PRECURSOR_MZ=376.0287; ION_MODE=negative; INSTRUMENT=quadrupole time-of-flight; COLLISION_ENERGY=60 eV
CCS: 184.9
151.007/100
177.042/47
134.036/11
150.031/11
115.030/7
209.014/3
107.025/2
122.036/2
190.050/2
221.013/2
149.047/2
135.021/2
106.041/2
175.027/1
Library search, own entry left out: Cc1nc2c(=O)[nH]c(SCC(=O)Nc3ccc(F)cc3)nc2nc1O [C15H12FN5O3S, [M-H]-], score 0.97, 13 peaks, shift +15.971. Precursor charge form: [M-H]-. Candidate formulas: C15H12ClN5O3S (+2.8 ppm), C10H12ClF4N5O2S (+6.2 ppm), C13H12FNO11 (-9.2 ppm); 168 CHNOPSFCl formulas within 10 ppm. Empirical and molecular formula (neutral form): C15H12ClN5O3S. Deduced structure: S(CC(=O)Nc1ccc(Cl)cc1)c1nc2nc(O)c(C)nc2c(=O)[nH]1.
